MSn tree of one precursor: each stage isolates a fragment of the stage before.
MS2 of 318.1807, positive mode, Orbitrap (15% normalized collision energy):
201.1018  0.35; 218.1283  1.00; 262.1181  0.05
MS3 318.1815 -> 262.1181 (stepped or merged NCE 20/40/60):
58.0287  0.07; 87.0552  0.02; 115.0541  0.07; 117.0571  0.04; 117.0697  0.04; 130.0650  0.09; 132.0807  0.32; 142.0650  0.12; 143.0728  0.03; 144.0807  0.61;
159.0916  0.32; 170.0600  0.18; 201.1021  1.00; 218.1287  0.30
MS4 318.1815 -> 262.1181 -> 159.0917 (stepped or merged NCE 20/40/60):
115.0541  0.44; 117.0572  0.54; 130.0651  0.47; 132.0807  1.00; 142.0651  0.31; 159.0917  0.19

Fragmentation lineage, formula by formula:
C17H24N3O3+ -(C4H8)-> C13H16N3O3+ -(C3H5NO3)-> C10H11N2+
Q: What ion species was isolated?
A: [M+H]+
Q: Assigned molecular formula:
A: C17H23N3O3
Q: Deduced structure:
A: CNC(=O)C(Cc1c[nH]c2ccccc12)NC(=O)OC(C)(C)C
